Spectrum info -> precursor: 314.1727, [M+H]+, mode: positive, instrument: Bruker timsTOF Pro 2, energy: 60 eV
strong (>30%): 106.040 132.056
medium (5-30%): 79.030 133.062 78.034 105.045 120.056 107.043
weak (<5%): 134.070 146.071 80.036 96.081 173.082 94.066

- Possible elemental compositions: C15H19N7O (+1.0 ppm), C11H24FN3O6 (+1.6 ppm), C10H19F4N7 (+5.2 ppm), C17H28ClNS (+7.4 ppm), C9H24ClN7O3 (+8.0 ppm); 27 CHNOPSFCl formulas within 10 ppm
- Proposed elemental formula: C15H19N7O
- What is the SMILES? C1CCC(O)(Cn2ccnn2)CN1Cc1cn2cccnc2n1
